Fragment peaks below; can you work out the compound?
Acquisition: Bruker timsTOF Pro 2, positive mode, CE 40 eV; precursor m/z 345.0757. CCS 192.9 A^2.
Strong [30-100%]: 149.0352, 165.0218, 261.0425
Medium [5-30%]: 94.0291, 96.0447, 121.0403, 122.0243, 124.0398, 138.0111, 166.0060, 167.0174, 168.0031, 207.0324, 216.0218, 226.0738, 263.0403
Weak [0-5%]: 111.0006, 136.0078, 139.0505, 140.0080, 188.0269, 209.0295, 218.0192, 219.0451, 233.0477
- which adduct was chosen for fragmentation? [M+H]+
- MolecularFormula: C16H13ClN4O3
- Please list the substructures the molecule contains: amide, phenol, benzene ring, pyridine, aryl chloride
- Predicted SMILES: c1cc(Cl)ccc1C(NC(=O)c1cncc(O)c1)c1noc(C)n1
